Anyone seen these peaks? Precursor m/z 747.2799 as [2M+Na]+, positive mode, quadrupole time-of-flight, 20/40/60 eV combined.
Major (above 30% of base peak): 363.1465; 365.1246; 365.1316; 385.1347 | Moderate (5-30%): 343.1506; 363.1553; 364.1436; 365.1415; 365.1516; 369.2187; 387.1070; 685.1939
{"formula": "C19H23FN2O2S", "smiles": "C1(F)CNCCC1CC(=O)N(Cc1cccs1)c1ccc(OC)cc1"}
